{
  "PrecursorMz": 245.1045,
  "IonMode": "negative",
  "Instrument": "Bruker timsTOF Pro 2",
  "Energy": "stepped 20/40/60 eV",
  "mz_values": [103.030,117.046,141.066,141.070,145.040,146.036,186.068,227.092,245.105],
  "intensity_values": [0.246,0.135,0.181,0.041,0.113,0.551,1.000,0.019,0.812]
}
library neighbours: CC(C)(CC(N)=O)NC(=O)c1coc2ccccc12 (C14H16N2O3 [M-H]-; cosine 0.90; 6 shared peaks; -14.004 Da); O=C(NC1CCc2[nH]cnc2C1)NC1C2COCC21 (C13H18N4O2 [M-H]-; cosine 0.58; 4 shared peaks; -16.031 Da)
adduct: [M-H]-
formula: C12H14N4O2
precursor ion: C12H13N4O2-
smiles: CC(C)(CC(N)=O)NC(=O)c1ccc(C#N)cn1
name: 3-[(5-cyanopyridin-2-yl)formamido]-3-methylbutanamide
